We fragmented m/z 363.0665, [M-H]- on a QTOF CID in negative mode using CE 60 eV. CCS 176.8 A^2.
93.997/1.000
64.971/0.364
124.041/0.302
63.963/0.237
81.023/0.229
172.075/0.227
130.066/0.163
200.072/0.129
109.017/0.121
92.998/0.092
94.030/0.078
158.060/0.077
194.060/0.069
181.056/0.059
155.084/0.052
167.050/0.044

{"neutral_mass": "364.0729", "candidate_formulas": "C16H16N2O6S (+2.4 ppm), C10H15ClFN8O2P (+2.6 ppm), C19H21ClOS2 (+4.2 ppm), C12H20F3O5PS (+4.6 ppm); 145 CHNOPSFCl formulas within 10 ppm", "formula": "C16H16N2O6S", "fragments": "124.041 C6H6NO2-, 93.997 CH4NO2S-, 81.023 C4H3NO-, 64.971 HO2S-, 63.963 O2S-", "smiles": "O=C(c1ccc(S(=O)(=O)NC)o1)N1Cc2ccccc2CC1C(=O)O"}
